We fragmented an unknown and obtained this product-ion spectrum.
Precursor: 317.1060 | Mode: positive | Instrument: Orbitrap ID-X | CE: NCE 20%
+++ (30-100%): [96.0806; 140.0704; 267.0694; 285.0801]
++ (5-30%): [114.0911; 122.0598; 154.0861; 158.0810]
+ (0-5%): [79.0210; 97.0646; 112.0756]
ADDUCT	[M+H]+
FORMULA	C14H18ClFN2O3
SMILES	COC1(CO)CCN(C(=O)Nc2cccc(F)c2Cl)CC1
